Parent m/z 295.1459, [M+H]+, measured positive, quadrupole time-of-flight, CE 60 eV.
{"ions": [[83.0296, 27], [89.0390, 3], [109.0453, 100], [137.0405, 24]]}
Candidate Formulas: C15H19FN2O3 (+2.2 ppm), C10H20ClFN6O (+5.1 ppm), C15H22ClF3 (+8.2 ppm); 25 CHNOPSFCl formulas within 10 ppm
Formula: C15H19FN2O3
Diagnostic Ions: 109.0453 = fluorobenzyl
Smiles: O=C(c1ccc(F)c(C)c1)N1CCCN(CC(=O)O)CC1
